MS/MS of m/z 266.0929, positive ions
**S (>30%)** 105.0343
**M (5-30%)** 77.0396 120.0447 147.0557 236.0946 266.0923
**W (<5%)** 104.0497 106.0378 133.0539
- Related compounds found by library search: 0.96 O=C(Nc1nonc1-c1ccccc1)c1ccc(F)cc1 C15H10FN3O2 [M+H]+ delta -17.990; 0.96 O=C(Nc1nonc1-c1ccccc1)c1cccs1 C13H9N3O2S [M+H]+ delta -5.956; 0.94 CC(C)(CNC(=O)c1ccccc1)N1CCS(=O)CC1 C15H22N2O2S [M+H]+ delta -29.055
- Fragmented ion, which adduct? [M+H]+
- What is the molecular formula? C15H11N3O2
- Major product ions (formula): 120.0447 C7H6NO+, 105.0343 C7H5O+, 77.0396 C6H5+
- Present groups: amide; benzene ring
- Give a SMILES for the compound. O=C(Nc1nonc1-c1ccccc1)c1ccccc1
- Record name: N-(4-phenyl-1,2,5-oxadiazol-3-yl)benzamide
- MS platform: Bruker timsTOF Pro 2
- Collision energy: 20 eV
- CCS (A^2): 156.7
